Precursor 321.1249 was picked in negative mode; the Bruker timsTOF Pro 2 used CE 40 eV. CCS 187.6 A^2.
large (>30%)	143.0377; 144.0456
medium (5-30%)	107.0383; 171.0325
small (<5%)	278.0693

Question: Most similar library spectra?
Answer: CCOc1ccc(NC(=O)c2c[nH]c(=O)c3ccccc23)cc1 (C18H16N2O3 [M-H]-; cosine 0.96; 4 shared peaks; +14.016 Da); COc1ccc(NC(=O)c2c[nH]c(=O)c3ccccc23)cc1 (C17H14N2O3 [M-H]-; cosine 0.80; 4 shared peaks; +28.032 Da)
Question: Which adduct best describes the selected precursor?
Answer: [M-H]-
Question: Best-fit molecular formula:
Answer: C19H18N2O3
Question: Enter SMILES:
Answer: CCCOc1ccc(NC(=O)c2c[nH]c(=O)c3ccccc23)cc1
